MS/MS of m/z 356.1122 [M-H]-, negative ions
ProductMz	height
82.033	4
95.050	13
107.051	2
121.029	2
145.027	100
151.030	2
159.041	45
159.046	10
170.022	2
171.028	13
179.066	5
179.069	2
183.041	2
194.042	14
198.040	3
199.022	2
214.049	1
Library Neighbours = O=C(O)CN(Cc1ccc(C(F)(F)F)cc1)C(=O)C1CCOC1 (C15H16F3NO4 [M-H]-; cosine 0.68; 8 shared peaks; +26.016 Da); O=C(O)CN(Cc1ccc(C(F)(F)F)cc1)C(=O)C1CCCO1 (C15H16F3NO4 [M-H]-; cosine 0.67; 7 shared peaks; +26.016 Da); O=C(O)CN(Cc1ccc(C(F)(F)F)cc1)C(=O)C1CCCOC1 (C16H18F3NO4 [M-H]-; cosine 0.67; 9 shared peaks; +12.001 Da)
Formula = C17H18F3NO4
Fragments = 194.042 C10H6F2NO-; 159.041 C8H6F3-; 145.027 C7H4F3-; 95.050 C6H7O-
Name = 2-(1-{7-oxabicyclo[2.2.1]heptan-2-yl}-N-{[4-(trifluoromethyl)phenyl]methyl}formamido)acetic acid
Smiles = N(CC(=O)O)(Cc1ccc(C(F)(F)F)cc1)C(=O)C1CC2CCC1O2
Instrument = Bruker timsTOF Pro 2
Collision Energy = 60 eV
Ccs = 183.7
